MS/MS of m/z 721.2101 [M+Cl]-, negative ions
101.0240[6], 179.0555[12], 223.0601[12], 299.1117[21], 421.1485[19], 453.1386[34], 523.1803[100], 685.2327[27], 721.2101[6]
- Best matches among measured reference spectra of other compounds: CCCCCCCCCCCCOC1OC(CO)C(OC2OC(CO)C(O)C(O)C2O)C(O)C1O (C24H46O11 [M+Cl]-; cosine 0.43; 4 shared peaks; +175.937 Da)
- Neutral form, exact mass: 686.2422
- So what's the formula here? C31H42O17
- Identify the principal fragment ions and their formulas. 685.2327 C31H41O17-, 299.1117 C14H19O7-, 223.0601 C11H11O5-, 179.0555 C6H11O6-, 101.0240 C4H5O3-
- Class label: Saccharolipids
- Classify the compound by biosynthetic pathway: Terpenoids; Monoterpenoids; Secoiridoid monoterpenoids
- Functional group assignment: ester; phenol; alcohol; methoxy; glycoside; benzene ring
- Structure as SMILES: CC=C1C(OC2OC(CO)C(O)C(O)C2O)OC=C(C(=O)OC)C1CC(=O)OCC1OC(OCCc2ccc(O)cc2)C(O)C(O)C1O
- What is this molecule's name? Nuezhenide
- The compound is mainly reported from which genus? Ligustrum
- MS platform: Orbitrap ID-X
- Energy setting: NCE 20%
